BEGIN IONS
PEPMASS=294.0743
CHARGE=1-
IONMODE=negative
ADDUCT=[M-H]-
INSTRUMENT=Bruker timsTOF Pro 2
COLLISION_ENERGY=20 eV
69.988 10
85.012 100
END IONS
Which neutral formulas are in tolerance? C9H14FN3O7 (0.0 ppm), C13H17N3OS2 (+0.9 ppm), C15H12F3NO2 (-1.5 ppm), C12H14ClN5O2 (-6.9 ppm); 43 CHNOPSFCl formulas within 10 ppm. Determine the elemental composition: C13H17N3OS2. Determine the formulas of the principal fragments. 85.012 C4H5S-. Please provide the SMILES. s1cccc1C(NC(=O)c1snnc1CC)C(C)C.
